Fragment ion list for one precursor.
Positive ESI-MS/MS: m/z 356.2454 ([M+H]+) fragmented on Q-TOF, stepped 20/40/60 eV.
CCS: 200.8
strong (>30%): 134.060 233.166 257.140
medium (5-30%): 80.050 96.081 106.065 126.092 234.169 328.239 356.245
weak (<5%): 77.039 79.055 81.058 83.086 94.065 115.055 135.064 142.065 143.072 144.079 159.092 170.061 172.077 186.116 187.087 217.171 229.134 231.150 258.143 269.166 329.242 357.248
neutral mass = 355.2372
fragments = 257.140 C14H17N4O+; 233.166 C14H21N2O+; 134.060 C8H8NO+
diagnostic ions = 77.039 = phenyl
formula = C20H29N5O
smiles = Cc1cc(C(=O)N2CCC(C)CC2)ccc1NCc1cn(C(C)C)nn1
